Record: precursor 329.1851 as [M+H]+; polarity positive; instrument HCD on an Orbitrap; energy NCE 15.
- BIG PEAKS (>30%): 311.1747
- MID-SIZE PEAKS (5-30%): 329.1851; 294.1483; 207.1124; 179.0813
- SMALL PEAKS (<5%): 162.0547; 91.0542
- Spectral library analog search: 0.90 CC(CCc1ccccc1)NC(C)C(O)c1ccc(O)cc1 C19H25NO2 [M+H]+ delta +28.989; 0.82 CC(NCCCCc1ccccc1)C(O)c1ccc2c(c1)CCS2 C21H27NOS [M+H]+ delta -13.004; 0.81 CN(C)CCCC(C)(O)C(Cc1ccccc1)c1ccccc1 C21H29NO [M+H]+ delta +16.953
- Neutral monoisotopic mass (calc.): 328.1787
- Formula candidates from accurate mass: C14H24F4N2O2 (+1.3 ppm), C19H24N2O3 (-2.6 ppm), C19H27ClF2 (+2.7 ppm), C10H26FN6O3P (-3.0 ppm); 18 CHNOPSFCl formulas within 5 ppm
- State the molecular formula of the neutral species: C19H24N2O3
- Which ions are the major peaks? 311.1747 C19H23N2O2+, 294.1483 C19H20NO2+, 207.1124 C11H15N2O2+, 179.0813 C9H11N2O2+, 162.0547 C9H8NO2+
- Neutral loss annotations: H2O (water) to 311.1747
- Common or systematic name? labetalol
- Deduced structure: CC(CCc1ccccc1)NCC(O)c1ccc(O)c(C(N)=O)c1
